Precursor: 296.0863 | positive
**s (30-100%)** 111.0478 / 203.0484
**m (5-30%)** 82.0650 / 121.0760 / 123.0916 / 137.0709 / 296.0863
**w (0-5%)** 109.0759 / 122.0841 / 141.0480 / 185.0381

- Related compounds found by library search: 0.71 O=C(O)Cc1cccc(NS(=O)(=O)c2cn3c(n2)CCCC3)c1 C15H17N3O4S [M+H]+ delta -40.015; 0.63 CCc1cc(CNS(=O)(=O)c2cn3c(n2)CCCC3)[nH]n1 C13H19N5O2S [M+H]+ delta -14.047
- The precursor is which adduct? [M+H]+
- Elemental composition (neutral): C13H14FN3O2S
- Formula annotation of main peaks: 141.0480 C6H9N2S+, 123.0916 C7H11N2+, 121.0760 C7H9N2+, 109.0759 C6H9N2+
- Structural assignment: O=S(=O)(Nc1ccc(F)cc1)c1cn2c(n1)CCCC2
- Instrument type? Orbitrap ID-X
- CE: 30% (normalized)
